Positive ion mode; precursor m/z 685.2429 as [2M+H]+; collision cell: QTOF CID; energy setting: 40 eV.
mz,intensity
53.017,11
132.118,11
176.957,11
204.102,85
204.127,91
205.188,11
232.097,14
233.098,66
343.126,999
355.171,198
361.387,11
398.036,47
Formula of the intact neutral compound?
C16H17F3N2O3
Which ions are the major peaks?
343.126 C16H18F3N2O3+, 204.102 C12H14NO2+
Inferred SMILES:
O=C1CC(C(=O)N2CCc3ccc(O)cc3C2)CN1CC(F)(F)F
